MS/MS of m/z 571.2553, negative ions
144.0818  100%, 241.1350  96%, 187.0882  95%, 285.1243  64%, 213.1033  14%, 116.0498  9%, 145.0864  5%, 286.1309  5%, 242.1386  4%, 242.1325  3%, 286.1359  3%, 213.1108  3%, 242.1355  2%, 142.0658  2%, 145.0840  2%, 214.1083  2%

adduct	[2M-H]-
formula	C16H18N2O3
smiles	CCn1cc(C(=O)N2CCC(C(=O)O)C2)c2ccccc21
instrument	Bruker timsTOF Pro 2
collision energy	60 eV
ccs	229.2
